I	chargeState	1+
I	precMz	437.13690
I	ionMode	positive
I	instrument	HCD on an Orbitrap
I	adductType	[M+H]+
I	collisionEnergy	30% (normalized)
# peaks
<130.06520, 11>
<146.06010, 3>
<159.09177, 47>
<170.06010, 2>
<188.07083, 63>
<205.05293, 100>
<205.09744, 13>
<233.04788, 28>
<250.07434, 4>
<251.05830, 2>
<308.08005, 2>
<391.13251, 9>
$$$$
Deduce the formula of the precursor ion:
C23H22ClN4O3+
State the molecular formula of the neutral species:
C23H21ClN4O3
Unsaturation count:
15
Which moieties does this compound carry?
carboxylic acid; amide; benzene ring; indole; pyrazole; aryl chloride
Write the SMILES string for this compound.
Cc1[nH]nc(-c2ccc(Cl)cc2)c1CC(=O)NC(Cc1c[nH]c2ccccc12)C(=O)O
